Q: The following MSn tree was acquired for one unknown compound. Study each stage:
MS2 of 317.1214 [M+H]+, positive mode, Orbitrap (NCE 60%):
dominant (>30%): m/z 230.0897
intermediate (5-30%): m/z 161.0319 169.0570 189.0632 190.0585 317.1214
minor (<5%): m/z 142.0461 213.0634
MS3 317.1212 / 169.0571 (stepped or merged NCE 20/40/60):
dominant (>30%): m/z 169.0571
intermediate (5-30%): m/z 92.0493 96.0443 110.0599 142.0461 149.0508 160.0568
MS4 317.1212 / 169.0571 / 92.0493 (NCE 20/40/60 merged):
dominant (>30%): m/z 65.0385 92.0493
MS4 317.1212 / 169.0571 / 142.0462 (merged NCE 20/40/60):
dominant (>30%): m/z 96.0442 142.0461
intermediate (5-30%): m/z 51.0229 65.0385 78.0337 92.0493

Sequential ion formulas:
C13H16F3N4O2+, minus C5H9FN2O2 gives C8H7F2N2+, minus C2HF2N gives C6H6N+
C13H16F3N4O2+, minus C5H9FN2O2 gives C8H7F2N2+, minus CHN gives C7H6F2N+
State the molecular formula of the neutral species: C13H15F3N4O2. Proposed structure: n1c(N2CCC(N3CCOC3=O)C2)cc(C(F)(F)F)nc1C.
